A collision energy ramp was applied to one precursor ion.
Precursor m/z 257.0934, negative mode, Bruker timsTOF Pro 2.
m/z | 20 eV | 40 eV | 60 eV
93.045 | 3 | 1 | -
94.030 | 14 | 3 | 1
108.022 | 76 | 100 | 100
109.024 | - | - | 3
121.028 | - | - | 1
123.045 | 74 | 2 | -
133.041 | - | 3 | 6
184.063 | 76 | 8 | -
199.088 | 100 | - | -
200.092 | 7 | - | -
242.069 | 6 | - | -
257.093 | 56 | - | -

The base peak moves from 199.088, C12H11N2O-, at the lowest energy to 108.022, C6H4O2-, at the highest.
- By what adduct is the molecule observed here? [M-H]-
- Peak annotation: 199.088 C12H11N2O-, 123.045 C7H7O2-, 108.022 C6H4O2-
- Composition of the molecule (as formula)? C14H14N2O3
- Compound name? 2-(4-methoxyphenoxy)-N-(pyridin-3-yl)acetamide
- SMILES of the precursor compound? COc1ccc(OCC(=O)Nc2cccnc2)cc1
